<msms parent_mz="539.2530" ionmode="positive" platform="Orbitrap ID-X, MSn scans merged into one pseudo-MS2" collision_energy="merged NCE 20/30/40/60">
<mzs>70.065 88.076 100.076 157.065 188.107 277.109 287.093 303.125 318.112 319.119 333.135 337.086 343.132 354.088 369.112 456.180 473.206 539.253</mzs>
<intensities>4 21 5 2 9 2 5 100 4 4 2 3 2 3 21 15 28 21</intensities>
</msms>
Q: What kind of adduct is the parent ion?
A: [M+H]+
Q: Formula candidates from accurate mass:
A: C28H35ClN6O3 (-0.4 ppm), C34H35FN2OS (+0.6 ppm), C31H33F3N2O3 (+2.6 ppm); 188 CHNOPSFCl formulas within 5 ppm
Q: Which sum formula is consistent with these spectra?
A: C28H35ClN6O3
Q: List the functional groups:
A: amide; methoxy; tertiary amine; aniline nitrogen; benzene ring; morpholine; pyrimidine
Q: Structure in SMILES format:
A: COc1c(Nc2ncc(Cl)c(NC3C4C=CC(C4)C3C(N)=O)n2)ccc2c1CCC(N1CCOCC1)CC2
